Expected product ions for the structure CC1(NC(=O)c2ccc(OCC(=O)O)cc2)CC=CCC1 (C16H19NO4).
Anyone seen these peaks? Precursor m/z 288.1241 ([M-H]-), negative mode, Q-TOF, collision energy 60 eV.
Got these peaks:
"mz","Relative","assignment"
"92.0263","7","C6H4O-"
"93.0340","100","C6H5O-"
"118.0304","30","C7H4NO-"
"136.0409","20","C7H6NO2-"
"176.0721","3","C10H10NO2-"
